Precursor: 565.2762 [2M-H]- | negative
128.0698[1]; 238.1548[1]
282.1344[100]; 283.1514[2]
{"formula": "C14H21NO5", "smiles": "O=C(COCC1CC1)N1CC2COCCC2(C(=O)O)C1", "instrument": "Bruker timsTOF Pro 2", "collision_energy": "20 eV", "ccs": "236.1"}
